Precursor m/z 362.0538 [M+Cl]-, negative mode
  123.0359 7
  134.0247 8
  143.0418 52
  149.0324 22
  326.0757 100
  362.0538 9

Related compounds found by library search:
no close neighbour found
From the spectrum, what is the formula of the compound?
C14H12F3N3O3
What's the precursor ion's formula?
C14H12ClF3N3O3-
Product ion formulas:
326.0757 C14H11F3N3O3-; 149.0324 C5H4F3N2-; 143.0418 C6H5F2N2-
What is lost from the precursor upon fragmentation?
ClH (hydrogen chloride) to 326.0757
Report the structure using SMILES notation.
Cc1cc(C(F)(F)F)nn1CC(=O)Nc1ccc2c(c1)OCO2
Instrument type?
Orbitrap ID-X
Energy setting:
merged NCE 15/20/60
